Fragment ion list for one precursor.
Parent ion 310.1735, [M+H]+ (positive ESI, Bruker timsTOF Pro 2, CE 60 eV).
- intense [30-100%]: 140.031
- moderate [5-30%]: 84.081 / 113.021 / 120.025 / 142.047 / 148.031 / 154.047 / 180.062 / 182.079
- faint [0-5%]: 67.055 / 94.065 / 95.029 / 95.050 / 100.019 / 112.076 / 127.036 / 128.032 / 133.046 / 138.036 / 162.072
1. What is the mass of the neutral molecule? 309.1653
2. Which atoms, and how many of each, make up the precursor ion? C16H22F2N3O+
3. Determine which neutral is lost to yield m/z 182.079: C6H12N2O
4. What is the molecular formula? C16H21F2N3O
5. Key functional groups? amide; primary amine; aniline nitrogen; benzene ring; pyrrolidine; aryl fluoride
6. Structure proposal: NC1CCCC1C(=O)NC1CCN(c2c(F)cccc2F)C1
